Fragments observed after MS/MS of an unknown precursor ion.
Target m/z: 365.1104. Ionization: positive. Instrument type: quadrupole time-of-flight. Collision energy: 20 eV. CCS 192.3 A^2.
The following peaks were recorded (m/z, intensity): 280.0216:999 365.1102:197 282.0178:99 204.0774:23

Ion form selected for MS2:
[M+H]+
Neutral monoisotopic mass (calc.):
364.1028
Identify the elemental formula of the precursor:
C16H21N4O2S2+
MS2 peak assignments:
280.0216 C11H10N3O2S2+
Determine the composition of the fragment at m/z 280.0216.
C11H10N3O2S2+
Neutral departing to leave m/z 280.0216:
C5H11N
Which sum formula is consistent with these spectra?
C16H20N4O2S2
2D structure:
n1nc(Nc2ccccc2OC)sc1SCC(=O)NC1CCCC1
